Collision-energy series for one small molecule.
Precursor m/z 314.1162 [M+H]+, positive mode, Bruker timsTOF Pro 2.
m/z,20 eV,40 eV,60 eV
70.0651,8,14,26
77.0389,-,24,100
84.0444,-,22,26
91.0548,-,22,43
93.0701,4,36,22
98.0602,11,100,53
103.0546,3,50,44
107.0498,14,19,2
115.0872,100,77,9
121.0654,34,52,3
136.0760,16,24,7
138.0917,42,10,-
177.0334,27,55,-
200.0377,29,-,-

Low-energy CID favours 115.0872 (C5H11N2O+), whereas high-energy CID favours 77.0389 (C6H5+).
Provide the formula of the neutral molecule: C13H19N3O4S. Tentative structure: O=C1CCC(CNS(=O)(=O)N2CCCC2c2ccco2)N1.
